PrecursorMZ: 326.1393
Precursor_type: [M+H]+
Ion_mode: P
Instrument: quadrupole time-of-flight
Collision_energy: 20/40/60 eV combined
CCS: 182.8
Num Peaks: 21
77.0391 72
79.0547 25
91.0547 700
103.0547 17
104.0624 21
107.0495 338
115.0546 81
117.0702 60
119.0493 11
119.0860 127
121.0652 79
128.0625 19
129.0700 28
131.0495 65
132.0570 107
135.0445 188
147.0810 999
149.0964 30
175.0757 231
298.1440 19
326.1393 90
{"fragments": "147.0810 C10H11O+; 107.0495 C7H7O+; 91.0547 C7H7+", "formula": "C19H19NO4", "smiles": "COc1ccccc1C1(C(=O)NCc2ccc(C(=O)O)cc2)CC1"}
